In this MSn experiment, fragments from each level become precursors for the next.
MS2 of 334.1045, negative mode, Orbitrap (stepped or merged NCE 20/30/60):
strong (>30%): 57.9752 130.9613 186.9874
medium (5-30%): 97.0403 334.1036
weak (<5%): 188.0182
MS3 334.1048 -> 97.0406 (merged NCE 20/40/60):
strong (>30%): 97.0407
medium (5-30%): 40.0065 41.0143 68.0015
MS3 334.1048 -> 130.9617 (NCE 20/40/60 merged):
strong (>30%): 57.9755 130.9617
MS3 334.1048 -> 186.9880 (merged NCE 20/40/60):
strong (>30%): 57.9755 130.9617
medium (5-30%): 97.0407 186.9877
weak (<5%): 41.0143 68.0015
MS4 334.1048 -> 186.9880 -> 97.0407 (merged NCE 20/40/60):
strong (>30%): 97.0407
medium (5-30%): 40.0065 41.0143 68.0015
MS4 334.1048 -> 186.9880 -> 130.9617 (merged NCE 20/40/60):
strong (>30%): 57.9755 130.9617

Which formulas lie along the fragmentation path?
C16H20N3OS2- -(C14H19O)-> C2HN3S2-
C16H20N3OS2- -(C11H15)-> C5H5N3OS2- -(C3H4O)-> C2HN3S2-
adduct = [M-H]-
formula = C16H21N3OS2
name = N-{5-[(4-tert-butylbenzyl)sulfanyl]-1,3,4-thiadiazol-2-yl}propanamide
smiles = CCC(=O)Nc1nnc(SCc2ccc(C(C)(C)C)cc2)s1
